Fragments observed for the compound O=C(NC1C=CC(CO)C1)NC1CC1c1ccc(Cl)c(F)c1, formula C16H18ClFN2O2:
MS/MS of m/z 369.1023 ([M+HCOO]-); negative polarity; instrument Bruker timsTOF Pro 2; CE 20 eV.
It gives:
Peak|peak_mz|Height|assignment
1|72.0092|22|
2|138.0535|74|
3|138.0571|36|
4|182.0210|46|
5|184.0331|999|C9H8ClFN-
6|323.0956|429|C16H17ClFN2O2-
7|324.0931|35|
Ion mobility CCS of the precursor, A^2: 189.5
